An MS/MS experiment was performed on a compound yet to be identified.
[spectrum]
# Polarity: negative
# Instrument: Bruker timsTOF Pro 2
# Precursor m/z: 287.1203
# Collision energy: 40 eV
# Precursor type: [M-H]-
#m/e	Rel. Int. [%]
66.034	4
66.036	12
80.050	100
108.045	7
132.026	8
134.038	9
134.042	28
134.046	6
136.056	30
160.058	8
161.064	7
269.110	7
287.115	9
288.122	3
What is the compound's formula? C16H17FN2O2
Groups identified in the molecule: amide, alcohol, benzene ring, pyrrolidine, aryl fluoride
Deduced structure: Cc1[nH]ccc1C(=O)N1CC(O)CC1c1ccc(F)cc1
